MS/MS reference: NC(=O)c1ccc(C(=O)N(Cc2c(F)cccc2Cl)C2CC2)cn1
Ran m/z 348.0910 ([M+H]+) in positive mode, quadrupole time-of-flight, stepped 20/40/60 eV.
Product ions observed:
[78.034, 3] <C5H4N+>
[107.030, 4] <C7H4F+>
[131.061, 2]
[143.006, 100] <C7H5ClF+>
[160.064, 3]
[185.064, 3]
[198.049, 16] <C10H10ClFN+>
[208.033, 3] <C11H8ClFN+>
[236.028, 10]
[258.048, 3]
[274.043, 5] <C15H10ClFNO+>
[286.044, 2] <C16H10ClFNO+>
[303.070, 15] <C16H13ClFN2O+>
[331.064, 15] <C17H13ClFN2O2+>
[348.091, 50] <C17H16ClFN3O2+>
